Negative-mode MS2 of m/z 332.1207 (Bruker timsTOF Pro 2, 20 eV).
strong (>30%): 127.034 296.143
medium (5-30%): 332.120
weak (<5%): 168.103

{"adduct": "[M+Cl]-", "formula": "C14H23N3O2S", "fragments": "296.143 C14H22N3O2S-, 168.103 C9H14NO2-, 127.034 C5H7N2S-", "neutral_losses": "ClH (hydrogen chloride) to 296.143", "smiles": "Cc1nc(NC(=O)NCC2(CCO)CCCC2)sc1C"}
